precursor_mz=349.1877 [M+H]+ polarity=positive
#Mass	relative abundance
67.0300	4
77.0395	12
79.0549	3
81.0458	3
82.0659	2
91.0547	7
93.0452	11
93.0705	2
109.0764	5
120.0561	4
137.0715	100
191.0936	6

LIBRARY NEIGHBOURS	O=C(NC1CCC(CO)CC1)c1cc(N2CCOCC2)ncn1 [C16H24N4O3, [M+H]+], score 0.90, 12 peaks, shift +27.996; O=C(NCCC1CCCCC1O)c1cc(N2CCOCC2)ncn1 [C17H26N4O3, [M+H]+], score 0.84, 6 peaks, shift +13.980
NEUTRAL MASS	348.1798
CANDIDATE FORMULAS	C10H24N10O2S (-0.1 ppm), C17H24N4O4 (+1.9 ppm), C11H26F2N4O6 (-4.6 ppm), C17H24F4N2O (-5.9 ppm), C14H25F5N2O2 (-9.2 ppm); 39 CHNOPSFCl formulas within 10 ppm
FORMULA	C17H24N4O4
SMILES	O=C(NC1CC(O)C12CCOCC2)c1cc(N2CCOCC2)ncn1
INSTRUMENT	Bruker timsTOF Pro 2
COLLISION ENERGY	60 eV
CCS	185.2
